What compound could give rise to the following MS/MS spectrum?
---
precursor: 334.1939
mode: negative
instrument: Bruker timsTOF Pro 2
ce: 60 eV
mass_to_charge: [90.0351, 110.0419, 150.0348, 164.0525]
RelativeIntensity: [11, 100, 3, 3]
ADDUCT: [M-H]-
FORMULA: C18H26FN3O2
SMILES: O=C(CCN1CCN(C2CCCC2O)CC1)Nc1cccc(F)c1
